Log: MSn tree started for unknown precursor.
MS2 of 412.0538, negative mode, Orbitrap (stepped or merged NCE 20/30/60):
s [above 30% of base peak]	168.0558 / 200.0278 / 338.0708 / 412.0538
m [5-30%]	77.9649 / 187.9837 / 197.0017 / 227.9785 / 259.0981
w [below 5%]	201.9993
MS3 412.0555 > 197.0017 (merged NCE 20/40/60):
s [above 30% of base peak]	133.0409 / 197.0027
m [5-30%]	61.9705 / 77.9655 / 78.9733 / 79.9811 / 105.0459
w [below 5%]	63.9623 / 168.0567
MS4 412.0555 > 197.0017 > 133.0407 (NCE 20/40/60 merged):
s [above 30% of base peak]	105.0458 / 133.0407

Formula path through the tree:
C18H14N5O3S2- -(C11H9N3S)-> C7H5N2O3S-
Adduct	[M-H]-
Formula	C18H15N5O3S2
Smiles	c1cc(NC(=O)CSc2nnc3ccc4ccccc4n23)ccc1S(N)(=O)=O
